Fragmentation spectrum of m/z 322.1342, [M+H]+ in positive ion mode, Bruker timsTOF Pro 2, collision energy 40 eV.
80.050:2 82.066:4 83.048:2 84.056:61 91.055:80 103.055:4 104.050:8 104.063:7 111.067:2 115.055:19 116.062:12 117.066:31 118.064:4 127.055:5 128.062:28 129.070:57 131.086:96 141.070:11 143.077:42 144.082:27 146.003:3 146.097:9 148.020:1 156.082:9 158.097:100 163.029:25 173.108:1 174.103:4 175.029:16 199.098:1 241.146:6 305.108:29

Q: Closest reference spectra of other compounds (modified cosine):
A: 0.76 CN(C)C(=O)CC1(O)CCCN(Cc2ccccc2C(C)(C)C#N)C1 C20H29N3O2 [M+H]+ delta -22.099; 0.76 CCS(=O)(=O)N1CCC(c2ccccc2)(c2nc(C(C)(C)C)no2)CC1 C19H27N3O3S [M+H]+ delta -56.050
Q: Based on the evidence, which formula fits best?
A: C14H19N5O2S
Q: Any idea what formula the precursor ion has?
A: C14H20N5O2S+
Q: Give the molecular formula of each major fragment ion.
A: 158.097 C11H12N+, 131.086 C10H11+, 129.070 C10H9+, 91.055 C7H7+, 84.056 C3H6N3+
Q: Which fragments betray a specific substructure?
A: 91.055 = benzyl/tropylium
Q: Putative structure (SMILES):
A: C1(CN)CN(S(=O)(=O)c2nncn2C)CC1c1ccccc1
Q: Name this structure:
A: 1-[(3R,4R)-1-[(4-methyl-4H-1,2,4-triazol-3-yl)sulfonyl]-4-phenylpyrrolidin-3-yl]methanamine
